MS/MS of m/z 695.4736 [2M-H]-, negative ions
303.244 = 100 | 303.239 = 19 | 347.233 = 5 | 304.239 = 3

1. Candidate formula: C20H32N2O3
2. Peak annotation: 347.233 C20H31N2O3-, 303.244 C19H31N2O-
3. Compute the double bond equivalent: 6
4. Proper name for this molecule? 3-{4-[2-(adamantan-1-yl)ethyl]piperazin-1-yl}-2-methyl-3-oxopropanoic acid
5. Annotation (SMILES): CC(C(=O)O)C(=O)N1CCN(CCC23CC4CC(CC(C4)C2)C3)CC1
6. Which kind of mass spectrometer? Bruker timsTOF Pro 2
7. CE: 60 eV
8. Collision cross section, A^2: 269.9
